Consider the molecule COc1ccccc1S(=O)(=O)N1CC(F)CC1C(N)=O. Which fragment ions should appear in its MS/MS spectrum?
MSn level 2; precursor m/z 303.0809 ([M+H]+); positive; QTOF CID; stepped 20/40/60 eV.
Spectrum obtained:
# +++ [above 30% of base peak]
77.039, 171.012, 258.060 [C11H13FNO3S+]
# ++ [5-30%]
79.055, 123.045
# + [below 5%]
95.050
CCS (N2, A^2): 157.5
